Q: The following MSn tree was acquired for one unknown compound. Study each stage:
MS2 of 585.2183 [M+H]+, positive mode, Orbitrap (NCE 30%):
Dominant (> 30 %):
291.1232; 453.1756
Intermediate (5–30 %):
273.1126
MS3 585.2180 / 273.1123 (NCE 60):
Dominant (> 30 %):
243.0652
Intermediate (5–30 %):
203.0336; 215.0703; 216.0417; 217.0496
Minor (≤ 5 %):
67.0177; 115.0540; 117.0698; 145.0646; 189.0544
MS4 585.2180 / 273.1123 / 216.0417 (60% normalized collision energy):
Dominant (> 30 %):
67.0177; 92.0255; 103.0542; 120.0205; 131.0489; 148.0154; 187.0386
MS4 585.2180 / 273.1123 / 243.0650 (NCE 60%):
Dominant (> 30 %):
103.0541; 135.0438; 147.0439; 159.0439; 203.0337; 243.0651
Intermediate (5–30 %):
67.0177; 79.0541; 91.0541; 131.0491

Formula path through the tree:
C27H37O14+, minus C11H20O10 gives C16H17O4+, minus C4H9 gives C12H8O4+
C27H37O14+, minus C11H20O10 gives C16H17O4+, minus C2H6 gives C14H11O4+
formula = C27H36O14
smiles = C1(COC2OCC(O)(CO)C2O)OC(OC(C)(C)C2Cc3c(cc4oc(C)cc(=O)c4c3OC)O2)C(O)C(O)C1O
